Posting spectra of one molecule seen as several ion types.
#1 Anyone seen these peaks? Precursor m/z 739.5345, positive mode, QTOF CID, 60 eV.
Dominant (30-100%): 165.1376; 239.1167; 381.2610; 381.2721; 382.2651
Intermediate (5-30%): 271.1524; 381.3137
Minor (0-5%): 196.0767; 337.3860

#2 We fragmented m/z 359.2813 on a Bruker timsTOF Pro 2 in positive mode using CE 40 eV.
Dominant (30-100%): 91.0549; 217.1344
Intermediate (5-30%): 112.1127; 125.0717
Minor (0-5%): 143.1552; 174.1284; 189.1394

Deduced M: 358.2726 from 739.5345 as [2M+Na]+; 358.2740 from 359.2813 as [M+H]+.
Molecular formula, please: C21H34N4O. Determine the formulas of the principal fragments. from the [2M+Na]+ precursor, 381.2610 C21H34N4NaO+; 239.1167 C15H15N2O+; 165.1376 C10H17N2+. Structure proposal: CC1CC(N(C)C(=O)NCC2CCCN2Cc2ccccc2)CCN1C.
